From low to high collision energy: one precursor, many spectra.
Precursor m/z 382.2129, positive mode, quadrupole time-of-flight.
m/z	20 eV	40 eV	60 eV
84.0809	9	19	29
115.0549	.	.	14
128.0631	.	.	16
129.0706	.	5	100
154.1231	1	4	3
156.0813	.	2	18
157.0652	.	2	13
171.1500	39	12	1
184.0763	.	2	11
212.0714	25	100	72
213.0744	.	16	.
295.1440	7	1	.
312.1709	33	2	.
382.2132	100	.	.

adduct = [M+H]+
fragments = 312.1709 C18H22N3O2+; 212.0714 C13H10NO2+; 184.0763 C12H10NO+; 171.1500 C9H19N2O+; 156.0813 C11H10N+; 84.0809 C5H10N+
formula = C22H27N3O3
smiles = CCCC(=O)NC1CCCN(C(=O)c2cc(-c3ccccc3)c(C)[nH]c2=O)C1
